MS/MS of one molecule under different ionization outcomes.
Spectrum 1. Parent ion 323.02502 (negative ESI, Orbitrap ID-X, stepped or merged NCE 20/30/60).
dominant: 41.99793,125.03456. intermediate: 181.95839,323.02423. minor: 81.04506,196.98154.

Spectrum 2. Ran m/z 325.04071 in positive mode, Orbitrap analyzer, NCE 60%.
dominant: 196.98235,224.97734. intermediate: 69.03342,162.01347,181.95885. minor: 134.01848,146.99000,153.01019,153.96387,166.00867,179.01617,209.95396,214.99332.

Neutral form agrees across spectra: 324.0323 from 323.02502 as [M-H]-; 324.0334 from 325.04071 as [M+H]+.
formula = C14H13ClN2O3S
fragments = from the [M-H]- precursor, 181.95839 C8H3ClOS-, 125.03456 C5H5N2O2-, 41.99793 CNO-
smiles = COc1ccc2c(Cl)c(C(=O)NNC(=O)C3CC3)sc2c1
